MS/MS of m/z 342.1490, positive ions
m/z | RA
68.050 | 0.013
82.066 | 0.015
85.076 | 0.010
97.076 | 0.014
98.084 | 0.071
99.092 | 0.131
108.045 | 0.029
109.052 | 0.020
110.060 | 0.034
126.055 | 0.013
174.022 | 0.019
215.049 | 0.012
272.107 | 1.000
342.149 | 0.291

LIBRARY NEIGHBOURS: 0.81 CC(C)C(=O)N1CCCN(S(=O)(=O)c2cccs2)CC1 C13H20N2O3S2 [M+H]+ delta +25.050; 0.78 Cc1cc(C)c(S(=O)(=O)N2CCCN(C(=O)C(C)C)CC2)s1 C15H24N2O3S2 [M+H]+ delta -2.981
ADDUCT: [M+H]+
FORMULA: C15H23N3O4S
PRECURSOR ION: C15H24N3O4S+
FRAGMENTS: 272.107 C11H18N3O3S+; 99.092 C5H11N2+; 98.084 C5H10N2+
GROUPS: amide; methoxy; sulfonamide; pyridine
SMILES: COc1cncc(S(=O)(=O)N2CCCN(C(=O)C(C)C)CC2)c1
INSTRUMENT: Bruker timsTOF Pro 2
COLLISION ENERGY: stepped 20/40/60 eV
CCS: 174.4
